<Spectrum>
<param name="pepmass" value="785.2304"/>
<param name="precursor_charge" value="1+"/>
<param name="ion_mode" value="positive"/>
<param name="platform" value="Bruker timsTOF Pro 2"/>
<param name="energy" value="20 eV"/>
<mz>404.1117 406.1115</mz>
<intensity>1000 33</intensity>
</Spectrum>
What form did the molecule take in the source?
[2M+Na]+
Calculate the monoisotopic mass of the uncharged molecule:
381.1210
Which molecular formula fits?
C19H21F2NO3S
How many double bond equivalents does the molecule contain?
9
